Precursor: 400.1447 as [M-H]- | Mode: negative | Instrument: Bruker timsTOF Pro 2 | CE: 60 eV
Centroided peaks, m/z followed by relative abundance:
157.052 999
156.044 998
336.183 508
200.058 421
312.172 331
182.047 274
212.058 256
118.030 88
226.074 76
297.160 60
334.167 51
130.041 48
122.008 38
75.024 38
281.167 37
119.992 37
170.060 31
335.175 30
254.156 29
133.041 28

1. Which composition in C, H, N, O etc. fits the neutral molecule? C19H23N5O3S
2. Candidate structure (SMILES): O=C(NC1CCCCC12CCCC2)c1ccc2c(c1)S(=O)(=O)Nc1ncnn1-2
